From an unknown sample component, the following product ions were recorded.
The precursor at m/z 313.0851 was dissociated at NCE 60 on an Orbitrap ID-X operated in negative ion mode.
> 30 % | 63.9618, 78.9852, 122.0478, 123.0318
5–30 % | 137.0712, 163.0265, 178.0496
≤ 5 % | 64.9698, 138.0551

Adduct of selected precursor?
[M-H]-
How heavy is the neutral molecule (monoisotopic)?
314.0936
Precursor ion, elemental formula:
C13H17N2O5S-
Which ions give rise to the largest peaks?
163.0265 C8H5NO3-; 137.0712 C7H9N2O-; 123.0318 C6H5NO2-; 78.9852 CH3O2S-; 63.9618 O2S-
Any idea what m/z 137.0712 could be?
C7H9N2O-
Proposed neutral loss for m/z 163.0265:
C5H12NO2S
Formula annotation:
C13H18N2O5S
Double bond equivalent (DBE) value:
6
Identify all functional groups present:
amide; methoxy; pyridine
Please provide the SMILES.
S1(=O)(=O)CCC(NC(=O)Cn2cc(OC)c(=O)cc2C)C1
